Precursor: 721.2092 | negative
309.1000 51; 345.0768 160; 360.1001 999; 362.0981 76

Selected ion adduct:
[2M-H]-
What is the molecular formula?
C19H20ClNO4
What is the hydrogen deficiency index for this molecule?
10
Report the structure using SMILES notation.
COc1cc2c(cc1OC)CCN(C(=O)c1cc(O)ccc1Cl)CC2
MS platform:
Bruker timsTOF Pro 2
CE:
20/40/60 eV combined
CCS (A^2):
258.8
